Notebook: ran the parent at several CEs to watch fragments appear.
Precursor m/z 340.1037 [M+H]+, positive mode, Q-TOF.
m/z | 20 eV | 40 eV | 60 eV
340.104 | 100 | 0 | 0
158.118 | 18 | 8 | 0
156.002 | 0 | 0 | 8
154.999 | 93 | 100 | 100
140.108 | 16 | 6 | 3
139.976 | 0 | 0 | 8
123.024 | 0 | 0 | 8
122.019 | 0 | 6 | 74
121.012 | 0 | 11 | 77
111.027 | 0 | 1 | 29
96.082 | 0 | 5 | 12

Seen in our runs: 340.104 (C16H22NO3S2+) tops the low-energy scan, 154.999 (C7H7S2+) tops the high-energy scan.
FRAGMENTS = 158.118 C8H16NO2+, 154.999 C7H7S2+, 140.108 C8H14NO+, 122.019 C7H6S+, 121.012 C7H5S+, 111.027 C6H7S+, 96.082 C6H10N+
FORMULA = C16H21NO3S2
SMILES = O=C(O)CCC1CCCN(C(=O)C2SCCc3sccc32)C1
NAME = 3-(1-{4H,6H,7H-thieno[3,2-c]thiopyran-4-carbonyl}piperidin-3-yl)propanoic acid
